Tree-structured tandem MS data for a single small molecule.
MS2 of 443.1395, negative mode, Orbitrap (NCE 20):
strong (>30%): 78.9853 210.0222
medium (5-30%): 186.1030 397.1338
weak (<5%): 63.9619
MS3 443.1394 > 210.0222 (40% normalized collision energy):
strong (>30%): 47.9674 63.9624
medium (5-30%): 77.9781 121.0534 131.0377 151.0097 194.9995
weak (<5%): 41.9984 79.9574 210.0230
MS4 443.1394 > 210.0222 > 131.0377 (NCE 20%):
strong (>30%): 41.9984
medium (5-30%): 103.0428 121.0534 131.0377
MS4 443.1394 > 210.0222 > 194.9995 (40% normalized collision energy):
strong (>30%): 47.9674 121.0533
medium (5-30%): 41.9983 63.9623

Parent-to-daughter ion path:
C21H23N4O5S- -(C12H15N3O2)-> C9H8NO3S- -(CH3O2S)-> C8H5NO-
C21H23N4O5S- -(C12H15N3O2)-> C9H8NO3S- -(CH3)-> C8H5NO3S-
Adduct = [M+HCOO]-
Formula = C20H22N4O3S
Smiles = Cc1nn(C)c(NC(=O)Nc2ccc(CS(C)(=O)=O)cc2)c1-c1ccccc1
